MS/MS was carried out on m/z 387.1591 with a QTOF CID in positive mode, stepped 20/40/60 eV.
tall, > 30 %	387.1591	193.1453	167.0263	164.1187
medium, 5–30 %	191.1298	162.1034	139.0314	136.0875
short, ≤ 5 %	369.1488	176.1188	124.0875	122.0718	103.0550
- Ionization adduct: [M+H]+
- Give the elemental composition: C20H23ClN4O2
- Give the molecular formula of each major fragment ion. 193.1453 C10H17N4+, 167.0263 C9H8ClO+, 164.1187 C9H14N3+
- Elucidated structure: O=C(Cc1cc(Cl)cc2c1OCC2)N1CCCC(c2n[nH]c(C3CC3)n2)C1
